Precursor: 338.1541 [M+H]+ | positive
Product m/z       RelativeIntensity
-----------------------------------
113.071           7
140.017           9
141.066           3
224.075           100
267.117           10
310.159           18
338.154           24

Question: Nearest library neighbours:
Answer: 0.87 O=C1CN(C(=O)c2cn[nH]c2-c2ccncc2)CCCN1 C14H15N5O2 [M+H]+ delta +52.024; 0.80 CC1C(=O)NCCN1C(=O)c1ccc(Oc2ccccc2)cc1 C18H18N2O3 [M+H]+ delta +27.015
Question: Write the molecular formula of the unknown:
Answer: C16H23N3O3S
Question: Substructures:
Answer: amide, lactam, piperazine, thiophene
Question: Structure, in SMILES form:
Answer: CC(C)(C)C(=O)Nc1cc(C)c(C(=O)N2CCNC(=O)C2C)s1
Question: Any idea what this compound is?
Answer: 2,2-dimethyl-N-[4-methyl-5-(2-methyl-3-oxopiperazine-1-carbonyl)thiophen-2-yl]propanamide
Question: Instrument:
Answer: Bruker timsTOF Pro 2
Question: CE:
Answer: 20/40/60 eV combined
Question: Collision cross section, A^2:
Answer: 187.3
